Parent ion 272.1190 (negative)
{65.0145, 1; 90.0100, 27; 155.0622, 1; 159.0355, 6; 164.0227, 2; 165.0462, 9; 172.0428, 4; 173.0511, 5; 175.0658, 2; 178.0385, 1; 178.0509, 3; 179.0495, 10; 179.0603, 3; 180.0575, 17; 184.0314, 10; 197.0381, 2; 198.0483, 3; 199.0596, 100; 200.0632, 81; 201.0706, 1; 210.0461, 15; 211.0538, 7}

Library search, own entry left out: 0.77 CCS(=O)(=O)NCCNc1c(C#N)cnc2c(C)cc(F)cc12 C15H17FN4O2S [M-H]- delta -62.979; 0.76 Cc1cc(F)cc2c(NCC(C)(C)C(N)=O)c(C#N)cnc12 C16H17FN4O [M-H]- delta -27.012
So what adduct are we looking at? [M-H]-
Give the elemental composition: C15H16FN3O
SMILES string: Cc1cc(F)cc2c(NC(C)CCO)c(C#N)cnc12
Exam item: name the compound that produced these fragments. 6-fluoro-4-[(4-hydroxybutan-2-yl)amino]-8-methylquinoline-3-carbonitrile
Instrument: Bruker timsTOF Pro 2
Which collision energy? 60 eV
Collision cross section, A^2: 161.9
